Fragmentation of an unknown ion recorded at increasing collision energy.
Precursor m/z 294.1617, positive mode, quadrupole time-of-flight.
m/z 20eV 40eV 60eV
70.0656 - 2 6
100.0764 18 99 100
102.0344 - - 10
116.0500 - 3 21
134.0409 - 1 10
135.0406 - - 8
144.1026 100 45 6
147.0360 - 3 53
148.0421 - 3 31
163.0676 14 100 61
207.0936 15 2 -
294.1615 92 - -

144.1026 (C7H14NO2+) is most intense at low collision energy but is overtaken by 100.0764 (C5H10NO+) at high collision energy.
adduct: [M+H]+
fragments: 207.0936 C11H12FN2O+; 163.0676 C9H8FN2+; 147.0360 C8H4FN2+; 144.1026 C7H14NO2+; 102.0344 C7H4N+; 100.0764 C5H10NO+
formula: C15H20FN3O2
smiles: CN(CC(O)CN1CCOCC1)c1ccc(C#N)cc1F
